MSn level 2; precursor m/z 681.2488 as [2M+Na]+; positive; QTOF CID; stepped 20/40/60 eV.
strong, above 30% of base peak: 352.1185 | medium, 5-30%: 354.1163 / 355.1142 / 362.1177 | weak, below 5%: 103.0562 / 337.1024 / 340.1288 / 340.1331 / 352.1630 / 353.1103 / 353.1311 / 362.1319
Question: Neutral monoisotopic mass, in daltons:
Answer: 329.1295
Question: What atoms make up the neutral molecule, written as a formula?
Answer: C18H20ClN3O
Question: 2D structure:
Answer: Cc1ccc(CC2CCCN2c2ncc(C(N)=O)cc2Cl)cc1
